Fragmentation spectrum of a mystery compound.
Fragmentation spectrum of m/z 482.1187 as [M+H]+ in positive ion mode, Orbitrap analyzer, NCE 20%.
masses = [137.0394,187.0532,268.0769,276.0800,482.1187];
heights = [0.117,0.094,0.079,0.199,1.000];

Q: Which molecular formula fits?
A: C24H20FN3O5S
Q: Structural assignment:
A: CCOC(=O)c1sc(N2C(=O)C(=O)C(=C(O)c3ccc(C)c(F)c3)C2c2cccnc2)nc1C
